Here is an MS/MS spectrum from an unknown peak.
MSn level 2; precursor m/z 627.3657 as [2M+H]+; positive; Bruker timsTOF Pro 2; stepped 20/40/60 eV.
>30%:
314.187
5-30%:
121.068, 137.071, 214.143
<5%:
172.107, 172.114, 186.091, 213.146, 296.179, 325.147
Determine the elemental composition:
C18H23N3O2
Canonical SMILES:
Cc1nn(C)c(C)c1C(=O)N1CC(C)OC(c2ccccc2)C1
